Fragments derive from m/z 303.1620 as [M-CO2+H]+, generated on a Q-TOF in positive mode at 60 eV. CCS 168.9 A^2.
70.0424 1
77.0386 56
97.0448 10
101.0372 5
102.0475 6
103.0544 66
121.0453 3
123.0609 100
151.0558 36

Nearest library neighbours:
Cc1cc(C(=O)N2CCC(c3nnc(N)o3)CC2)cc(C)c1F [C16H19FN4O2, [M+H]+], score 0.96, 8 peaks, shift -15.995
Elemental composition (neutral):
C17H19FN4O3
What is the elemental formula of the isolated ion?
C16H20FN4O+
Key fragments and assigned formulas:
123.0609 C8H8F+, 103.0544 C8H7+, 77.0386 C6H5+
Name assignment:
1-[1-(4-fluoro-3,5-dimethylbenzoyl)piperidin-4-yl]-1H-1,2,3-triazole-4-carboxylic acid
Tentative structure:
C1CN(C(=O)c2cc(C)c(F)c(C)c2)CCC1n1cc(C(=O)O)nn1
